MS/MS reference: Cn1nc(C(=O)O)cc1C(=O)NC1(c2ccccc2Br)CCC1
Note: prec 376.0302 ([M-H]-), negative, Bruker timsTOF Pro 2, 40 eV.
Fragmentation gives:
{78.9189, 100%} "Br-"
{125.0361, 6%} "C5H5N2O2-"
{148.0534, 7%} "C7H6N3O-"
